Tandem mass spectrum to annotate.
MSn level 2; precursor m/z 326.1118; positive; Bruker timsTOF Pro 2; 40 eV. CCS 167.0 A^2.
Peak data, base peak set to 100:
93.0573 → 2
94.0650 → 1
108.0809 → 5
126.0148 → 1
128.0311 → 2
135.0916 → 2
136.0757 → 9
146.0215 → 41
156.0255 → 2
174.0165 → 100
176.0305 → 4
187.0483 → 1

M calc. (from [M+H]+): 326.1118 - 1.0073 = 325.1045 Da
Within 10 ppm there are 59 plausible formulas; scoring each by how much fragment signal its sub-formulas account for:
C8H14F3N9S +0.1 ppm, 100%
C10H12FN9O3 -0.6 ppm, 100%
C10H20N3O7P +2.0 ppm, 100%
C15H14F3N3O2 +2.2 ppm, 100%
C13H11N9O2 +2.9 ppm, 100%
Equally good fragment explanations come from C15H14F3N3O2 and C13H11N9O2. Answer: C15H14F3N3O2, with +2.2 ppm error and RDBE 9.
What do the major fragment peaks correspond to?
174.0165 C7H3F3NO+, loss of C8H12N2O
146.0215 C6H3F3N+, loss of C9H12N2O2
136.0757 C8H10NO+, loss of C7H5F3N2O
108.0809 C7H10N+, loss of C8H5F3N2O2
Pieces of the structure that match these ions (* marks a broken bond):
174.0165 *C(=O)c1ccc(C(F)(F)F)nc1
146.0215 *c1ccc(C(F)(F)F)nc1
136.0757 *CCCC(*)c1cc(C)no1
Our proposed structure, Cc1cc(C2CCCN2C(=O)c2ccc(C(F)(F)F)nc2)on1, matches the formula C15H14F3N3O2.
